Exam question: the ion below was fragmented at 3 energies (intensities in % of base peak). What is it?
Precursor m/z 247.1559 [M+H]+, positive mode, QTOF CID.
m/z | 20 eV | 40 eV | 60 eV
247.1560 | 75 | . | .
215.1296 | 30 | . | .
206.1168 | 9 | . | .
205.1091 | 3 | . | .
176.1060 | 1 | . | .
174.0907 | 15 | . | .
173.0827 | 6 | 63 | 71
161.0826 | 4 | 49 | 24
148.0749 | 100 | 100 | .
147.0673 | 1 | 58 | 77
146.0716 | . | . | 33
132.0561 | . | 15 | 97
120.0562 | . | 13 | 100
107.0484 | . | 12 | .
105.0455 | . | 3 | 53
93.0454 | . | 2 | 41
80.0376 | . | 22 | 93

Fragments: 215.1296 C12H15N4+; 173.0827 C9H9N4+; 161.0826 C8H9N4+; 147.0673 C7H7N4+; 146.0716 C8H8N3+; 132.0561 C7H6N3+; 120.0562 C6H6N3+
Formula: C13H18N4O
Smiles: C=CCN(CCOC)c1nccn2nc(C)cc12
